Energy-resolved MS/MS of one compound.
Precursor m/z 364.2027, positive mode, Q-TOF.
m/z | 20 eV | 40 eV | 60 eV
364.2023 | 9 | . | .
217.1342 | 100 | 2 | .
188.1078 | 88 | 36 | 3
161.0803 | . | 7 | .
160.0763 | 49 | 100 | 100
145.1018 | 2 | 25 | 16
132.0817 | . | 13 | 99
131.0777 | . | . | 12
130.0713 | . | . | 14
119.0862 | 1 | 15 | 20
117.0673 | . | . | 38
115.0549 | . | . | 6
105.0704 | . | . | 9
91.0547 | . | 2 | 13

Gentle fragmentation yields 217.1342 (C13H17N2O+) as the main ion, while stronger fragmentation makes 160.0763 (C10H10NO+) the main ion.
{"adduct": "[M+H]+", "fragments": "217.1342 C13H17N2O+; 188.1078 C12H14NO+; 160.0763 C10H10NO+; 145.1018 C11H13+; 132.0817 C9H10N+; 119.0862 C9H11+; 91.0547 C7H7+", "formula": "C22H25N3O2", "smiles": "CN1C(=O)Cc2cc(CNC(=O)N3CCCc4ccccc4CC3)ccc21"}
